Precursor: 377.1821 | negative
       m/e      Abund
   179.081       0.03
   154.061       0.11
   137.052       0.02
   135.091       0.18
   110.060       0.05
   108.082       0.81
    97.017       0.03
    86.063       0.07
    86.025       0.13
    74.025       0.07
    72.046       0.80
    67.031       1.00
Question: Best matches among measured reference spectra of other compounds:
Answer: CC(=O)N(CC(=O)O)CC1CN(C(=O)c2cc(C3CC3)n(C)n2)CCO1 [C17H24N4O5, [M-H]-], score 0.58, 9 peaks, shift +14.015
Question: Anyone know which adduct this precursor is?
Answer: [M-H]-
Question: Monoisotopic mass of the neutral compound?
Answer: 378.1903
Question: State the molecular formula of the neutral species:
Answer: C18H26N4O5
Question: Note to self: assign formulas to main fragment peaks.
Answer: 135.091 C8H11N2-; 108.082 C7H10N-; 86.025 C3H4NO2-; 72.046 C3H6NO-; 67.031 C3H3N2-
Question: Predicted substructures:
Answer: carboxylic acid; amide; morpholine; pyrazole
Question: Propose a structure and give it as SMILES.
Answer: CC(=O)N(CC(=O)O)CC1CN(C(=O)c2ccnn2C2CCCC2)CCO1
Question: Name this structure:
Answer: 2-(N-{[4-(1-cyclopentyl-1H-pyrazole-5-carbonyl)morpholin-2-yl]methyl}acetamido)acetic acid
Question: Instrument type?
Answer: Bruker timsTOF Pro 2
Question: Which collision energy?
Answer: 60 eV
Question: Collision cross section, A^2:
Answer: 187.5
